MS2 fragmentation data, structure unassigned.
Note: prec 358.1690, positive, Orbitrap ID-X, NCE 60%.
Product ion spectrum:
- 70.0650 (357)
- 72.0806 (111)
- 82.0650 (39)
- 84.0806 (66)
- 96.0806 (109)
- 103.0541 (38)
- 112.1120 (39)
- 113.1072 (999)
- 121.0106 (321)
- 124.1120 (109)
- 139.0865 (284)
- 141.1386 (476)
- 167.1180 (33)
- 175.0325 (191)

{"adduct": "[M+H]+", "formula": "C18H23N5OS", "smiles": "O=C(NCc1nnc(-c2ccccc2)s1)N1CCC(N2CCCC2)C1"}
